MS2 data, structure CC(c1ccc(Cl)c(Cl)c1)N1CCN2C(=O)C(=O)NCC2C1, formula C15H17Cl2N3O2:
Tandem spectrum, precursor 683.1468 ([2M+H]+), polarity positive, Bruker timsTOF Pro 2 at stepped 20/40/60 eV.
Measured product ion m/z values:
tall, above 30% of base peak:
170.0932 [C7H12N3O2+],172.9924 [C8H7Cl2+]
medium, 5-30%:
142.0977 [C6H12N3O+]
short, below 5%:
97.0749 [C5H9N2+]
CCS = 257.1
